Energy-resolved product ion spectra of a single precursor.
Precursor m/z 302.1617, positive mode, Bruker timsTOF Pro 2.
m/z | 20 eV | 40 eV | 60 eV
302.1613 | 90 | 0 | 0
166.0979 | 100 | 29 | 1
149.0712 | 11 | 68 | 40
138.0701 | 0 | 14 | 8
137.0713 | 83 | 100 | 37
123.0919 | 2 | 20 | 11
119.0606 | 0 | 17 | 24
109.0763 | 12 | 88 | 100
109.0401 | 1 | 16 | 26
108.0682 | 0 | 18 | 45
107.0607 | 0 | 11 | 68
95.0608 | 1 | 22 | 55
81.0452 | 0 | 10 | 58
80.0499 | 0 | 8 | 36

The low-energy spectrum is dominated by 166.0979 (C8H12N3O+), the high-energy spectrum by 109.0763 (C6H9N2+).
Question: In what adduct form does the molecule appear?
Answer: [M+H]+
Question: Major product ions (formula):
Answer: 166.0979 C8H12N3O+; 149.0712 C8H9N2O+; 137.0713 C7H9N2O+; 123.0919 C7H11N2+; 119.0606 C7H7N2+; 109.0763 C6H9N2+; 109.0401 C5H5N2O+; 108.0682 C6H8N2+
Question: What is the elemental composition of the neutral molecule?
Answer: C15H19N5O2
Question: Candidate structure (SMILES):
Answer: Cn1nc(C(=O)NC2(c3ncc[nH]3)CCOC2)cc1C1CC1
